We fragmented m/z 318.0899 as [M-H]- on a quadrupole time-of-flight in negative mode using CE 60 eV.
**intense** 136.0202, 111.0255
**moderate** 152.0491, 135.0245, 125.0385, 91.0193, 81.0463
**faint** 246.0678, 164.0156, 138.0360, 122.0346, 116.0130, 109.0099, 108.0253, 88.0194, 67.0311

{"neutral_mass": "319.0968", "formula": "C15H14FN3O4", "rdbe": "10", "smiles": "Cn1ncc(C(=O)O)c1C(=O)NC1CCOc2ccc(F)cc21"}
